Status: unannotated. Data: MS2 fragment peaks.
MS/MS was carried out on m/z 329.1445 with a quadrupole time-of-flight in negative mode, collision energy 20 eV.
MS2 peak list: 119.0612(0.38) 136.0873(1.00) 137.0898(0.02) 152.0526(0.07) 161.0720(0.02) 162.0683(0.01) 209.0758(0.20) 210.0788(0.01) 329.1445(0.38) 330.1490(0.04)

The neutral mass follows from [M-H]- as 329.1445 + 1.0073 = 330.1518 Da.
Accurate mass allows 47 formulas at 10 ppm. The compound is C17H22N4OS (+1.0 ppm, 9 rings plus double bonds).
Peak-by-peak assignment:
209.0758 C10H13N2OS-, loss of C7H8N2
152.0526 C8H10NS-, loss of C9H11N3O
136.0873 C7H10N3-, loss of C10H11NOS
119.0612 C7H7N2-, loss of C10H14N2OS
The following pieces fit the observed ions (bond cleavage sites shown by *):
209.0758 *NC(=O)NC(C)c1ccccc1SC
136.0873 *NC1CCCc2cn[nH]c21
119.0612 *C1CCCc2cn[nH]c21
Taken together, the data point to CSc1ccccc1C(C)NC(=O)NC1CCCc2cn[nH]c21 (C17H22N4OS).
